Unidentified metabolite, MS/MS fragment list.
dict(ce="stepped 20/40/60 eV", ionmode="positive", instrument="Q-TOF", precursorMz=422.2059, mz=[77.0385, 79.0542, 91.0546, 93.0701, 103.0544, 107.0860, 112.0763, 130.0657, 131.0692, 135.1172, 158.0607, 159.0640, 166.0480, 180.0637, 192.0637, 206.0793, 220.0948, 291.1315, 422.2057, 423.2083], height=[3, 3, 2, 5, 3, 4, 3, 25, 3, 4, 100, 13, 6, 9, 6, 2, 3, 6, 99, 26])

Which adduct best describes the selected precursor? [M+H]+. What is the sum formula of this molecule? C22H26F3N3O2. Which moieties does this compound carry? amide, benzene ring, indole, piperidine, trifluoromethyl. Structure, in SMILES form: Cn1ccc2cc(C(=O)N3CCC(C4CCCN(C(=O)C(F)(F)F)C4)CC3)ccc21.
